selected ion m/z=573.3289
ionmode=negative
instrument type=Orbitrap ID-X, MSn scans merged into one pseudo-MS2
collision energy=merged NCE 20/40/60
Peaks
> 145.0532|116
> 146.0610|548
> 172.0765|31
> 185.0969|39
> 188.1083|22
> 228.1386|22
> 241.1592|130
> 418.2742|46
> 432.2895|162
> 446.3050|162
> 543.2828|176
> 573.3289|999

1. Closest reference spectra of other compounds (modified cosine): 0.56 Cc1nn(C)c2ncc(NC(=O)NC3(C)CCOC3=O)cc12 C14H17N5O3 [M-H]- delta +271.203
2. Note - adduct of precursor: [M-H]-
3. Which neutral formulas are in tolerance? C29H49F2N2O5P (+2.5 ppm), C33H45F3N2O3 (-3.6 ppm), C18H43F5N10O5 (+4.1 ppm); 127 CHNOPSFCl formulas within 5 ppm
4. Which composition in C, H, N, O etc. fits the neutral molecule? C33H45F3N2O3
5. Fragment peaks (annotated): 543.2828 C31H38F3N2O3-; 432.2895 C27H37F3N-; 146.0610 C9H8NO-
6. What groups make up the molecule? amide; ketone; nitrile; trifluoromethyl
7. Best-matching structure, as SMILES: CC1(C)CCC2(C(=O)NCC(F)(F)F)CCC3(C)C(C(=O)CC4C5(C)C=C(C#N)C(=O)C(C)(C)C5CCC43C)C2C1
8. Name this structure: CDDO-dhTFEA
